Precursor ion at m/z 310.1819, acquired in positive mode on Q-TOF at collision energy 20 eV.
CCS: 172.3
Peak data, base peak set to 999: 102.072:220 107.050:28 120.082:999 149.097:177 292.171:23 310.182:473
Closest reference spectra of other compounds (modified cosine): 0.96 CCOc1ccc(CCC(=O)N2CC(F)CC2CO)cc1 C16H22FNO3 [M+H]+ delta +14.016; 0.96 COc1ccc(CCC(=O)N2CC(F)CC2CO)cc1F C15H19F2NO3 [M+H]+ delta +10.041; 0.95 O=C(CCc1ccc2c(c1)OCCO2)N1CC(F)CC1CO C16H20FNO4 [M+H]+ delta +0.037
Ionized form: [M+H]+
Monoisotopic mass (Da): 309.1740
Which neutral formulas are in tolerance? C17H24FNO3 (+1.9 ppm), C12H28ClN5S (-2.5 ppm), C13H23N7S (+3.4 ppm), C10H27N7S2 (-7.5 ppm), C15H23F4NO (+9.9 ppm); 20 CHNOPSFCl formulas within 10 ppm
What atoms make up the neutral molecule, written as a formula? C17H24FNO3
Which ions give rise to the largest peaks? 120.082 C5H11FNO+, 102.072 C5H9FN+
Signature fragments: 107.050 = hydroxybenzyl
Tentative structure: CCCOc1ccc(CCC(=O)N2CC(F)CC2CO)cc1
